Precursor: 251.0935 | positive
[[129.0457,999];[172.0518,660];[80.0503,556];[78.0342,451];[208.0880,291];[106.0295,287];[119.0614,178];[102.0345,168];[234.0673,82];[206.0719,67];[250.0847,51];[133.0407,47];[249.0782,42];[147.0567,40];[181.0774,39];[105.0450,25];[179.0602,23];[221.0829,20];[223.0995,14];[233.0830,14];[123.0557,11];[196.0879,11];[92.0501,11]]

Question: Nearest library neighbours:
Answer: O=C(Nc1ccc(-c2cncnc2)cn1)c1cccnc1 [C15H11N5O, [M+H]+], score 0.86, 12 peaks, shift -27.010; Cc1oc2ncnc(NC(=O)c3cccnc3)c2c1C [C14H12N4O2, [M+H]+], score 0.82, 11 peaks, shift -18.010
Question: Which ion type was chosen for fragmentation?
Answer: [M+H]+
Question: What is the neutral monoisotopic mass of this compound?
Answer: 250.0855
Question: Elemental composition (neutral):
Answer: C14H10N4O
Question: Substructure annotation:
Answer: amide; benzene ring; pyridine
Question: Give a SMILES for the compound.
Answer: O=C(Nc1cnc2ccccc2n1)c1cccnc1
Question: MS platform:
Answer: Bruker timsTOF Pro 2
Question: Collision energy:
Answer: 40 eV
Question: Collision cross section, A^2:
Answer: 157.8
